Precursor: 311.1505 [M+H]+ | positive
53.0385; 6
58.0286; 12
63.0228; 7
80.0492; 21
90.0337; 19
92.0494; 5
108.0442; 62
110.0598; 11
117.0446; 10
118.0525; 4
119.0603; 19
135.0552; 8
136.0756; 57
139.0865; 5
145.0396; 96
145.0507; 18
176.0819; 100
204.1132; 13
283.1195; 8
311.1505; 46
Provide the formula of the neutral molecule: C17H18N4O2. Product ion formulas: 176.0819 C9H10N3O+; 145.0396 C8H5N2O+; 136.0756 C8H10NO+; 119.0603 C7H7N2+; 108.0442 C6H6NO+; 90.0337 C6H4N+; 80.0492 C5H6N+; 58.0286 C2H4NO+. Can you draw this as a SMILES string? CCOc1ncccc1CN(C)C(=O)c1ccc2nc[nH]c2c1. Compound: N-[(2-ETHOXYPYRIDIN-3-YL)METHYL]-N-METHYL-1H-1,3-BENZODIAZOLE-5-CARBOXAMIDE. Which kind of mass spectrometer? Orbitrap ID-X, MSn scans merged into one pseudo-MS2. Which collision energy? NCE 20/30/40/60 merged.
